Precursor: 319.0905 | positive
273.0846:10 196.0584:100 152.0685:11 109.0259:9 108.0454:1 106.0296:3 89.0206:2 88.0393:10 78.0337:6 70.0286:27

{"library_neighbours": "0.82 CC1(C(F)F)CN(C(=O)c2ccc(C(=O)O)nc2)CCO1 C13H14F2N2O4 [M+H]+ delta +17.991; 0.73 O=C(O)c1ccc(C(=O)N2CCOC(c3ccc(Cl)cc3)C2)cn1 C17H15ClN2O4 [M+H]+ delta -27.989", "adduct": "[M+H]+", "neutral_mass": "318.0827", "candidate_formulas": "C13H19ClF4S (0.0 ppm), C11H16ClFN6S (+0.8 ppm), C13H13F3N2O4 (+1.5 ppm), C15H14N2O6 (-6.2 ppm); 75 CHNOPSFCl formulas within 10 ppm", "formula": "C13H13F3N2O4", "fragments": "273.0846 C12H12F3N2O2+; 196.0584 C7H9F3NO2+; 152.0685 C6H9F3N+; 88.0393 C3H6NO2+; 70.0286 C3H4NO+", "smiles": "CC1C(C(F)(F)F)OCCN1C(=O)c1ccc(C(=O)O)nc1", "instrument": "Bruker timsTOF Pro 2", "collision_energy": "40 eV", "ccs": "171.1"}
